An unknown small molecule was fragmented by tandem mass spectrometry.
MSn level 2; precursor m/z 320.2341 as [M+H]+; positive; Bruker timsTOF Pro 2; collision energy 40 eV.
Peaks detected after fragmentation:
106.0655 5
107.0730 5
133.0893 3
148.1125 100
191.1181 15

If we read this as [M+H]+, the neutral should be 320.2341 - 1.0073 = 319.2268 Da.
With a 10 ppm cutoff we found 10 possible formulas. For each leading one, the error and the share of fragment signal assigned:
C18H29N3O2 +2.7 ppm, 100%
C13H30ClN7 +5.3 ppm, 12%
C13H27F2N7 -8.7 ppm, 6%
C23H29N -10.0 ppm, 88%
Peak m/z 191.1181 is consistent with C11H15N2O+, a subformula of C18H29N3O2 but not of C23H29N.
On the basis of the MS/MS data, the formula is C18H29N3O2 (+2.7 ppm; 6 rings and double bonds).
Interpreting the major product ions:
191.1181 C11H15N2O+, loss of C7H15NO
148.1125 C10H14N+, loss of C8H16N2O2
107.0730 C7H9N+, loss of C11H21N2O2
106.0655 C7H8N+, loss of C11H22N2O2
Here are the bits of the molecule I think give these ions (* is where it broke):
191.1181 *C(=O)NC(c1ncccc1C)C(C)C
148.1125 *C(c1ncccc1C)C(C)C
107.0730 *C(*)c1ncccc1C
106.0655 *C(*)c1ncccc1C
Everything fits CCC1(C)CN(C(=O)NC(c2ncccc2C)C(C)C)CCO1, a C18H29N3O2 molecule.
